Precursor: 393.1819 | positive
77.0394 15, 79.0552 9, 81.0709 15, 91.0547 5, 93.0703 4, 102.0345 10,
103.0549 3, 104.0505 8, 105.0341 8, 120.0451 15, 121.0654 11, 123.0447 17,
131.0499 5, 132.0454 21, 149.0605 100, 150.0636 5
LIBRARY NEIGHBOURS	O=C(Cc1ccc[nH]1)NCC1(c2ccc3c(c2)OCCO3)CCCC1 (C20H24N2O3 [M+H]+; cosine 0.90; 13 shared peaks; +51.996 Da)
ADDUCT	[M+H]+
FORMULA	C23H24N2O4
FRAGMENTS	149.0605 C9H9O2+; 132.0454 C8H6NO+; 123.0447 C7H7O2+; 81.0709 C6H9+; 77.0394 C6H5+
RDBE	13
SMILES	N#Cc1ccccc1OCC(=O)NCC1(c2ccc3c(c2)OCCO3)CCCC1
NAME	2-(2-cyanophenoxy)-N-{[1-(2,3-dihydro-1,4-benzodioxin-6-yl)cyclopentyl]methyl}acetamide
INSTRUMENT	Bruker timsTOF Pro 2
COLLISION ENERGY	60 eV
CCS	192.2
